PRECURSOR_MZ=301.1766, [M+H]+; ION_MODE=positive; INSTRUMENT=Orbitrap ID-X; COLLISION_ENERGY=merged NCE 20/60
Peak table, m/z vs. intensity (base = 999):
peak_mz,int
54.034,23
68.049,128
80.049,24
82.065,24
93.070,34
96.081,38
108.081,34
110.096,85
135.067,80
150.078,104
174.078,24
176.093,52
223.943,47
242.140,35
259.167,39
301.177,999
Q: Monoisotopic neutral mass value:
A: 300.1699
Q: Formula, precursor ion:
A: C15H21N6O+
Q: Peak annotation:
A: 176.093 C8H10N5+, 150.078 C6H8N5+, 135.067 C6H7N4+, 110.096 C7H12N+, 68.049 C4H6N+
Q: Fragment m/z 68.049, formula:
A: C4H6N+
Q: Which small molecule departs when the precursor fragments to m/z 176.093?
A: C7H11NO
Q: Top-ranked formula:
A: C15H20N6O
Q: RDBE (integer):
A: 9
Q: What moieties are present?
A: amide; aniline nitrogen; pyrrolidine
Q: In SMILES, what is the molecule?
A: CC(=O)N1CC2CC(C)N(c3ccc4nnc(C)n4n3)C2C1
Q: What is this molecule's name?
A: 1-(2-methyl-1-{3-methyl-[1,2,4]triazolo[4,3-b]pyridazin-6-yl}-octahydropyrrolo[2,3-c]pyrrol-5-yl)ethan-1-one
